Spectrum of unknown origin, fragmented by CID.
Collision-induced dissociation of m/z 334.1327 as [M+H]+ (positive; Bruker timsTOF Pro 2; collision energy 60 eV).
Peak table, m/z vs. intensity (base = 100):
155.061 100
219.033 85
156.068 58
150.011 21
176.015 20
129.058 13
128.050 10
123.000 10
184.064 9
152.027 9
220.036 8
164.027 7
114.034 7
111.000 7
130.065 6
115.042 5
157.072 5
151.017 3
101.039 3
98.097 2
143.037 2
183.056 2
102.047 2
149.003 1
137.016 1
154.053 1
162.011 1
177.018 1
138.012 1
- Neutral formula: C17H20ClN3O2
- Elucidated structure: Cc1cc(C(=O)N2CCCC2(C)CO)nn1-c1ccccc1Cl
- Compound: {1-[1-(2-chlorophenyl)-5-methyl-1H-pyrazole-3-carbonyl]-2-methylpyrrolidin-2-yl}methanol
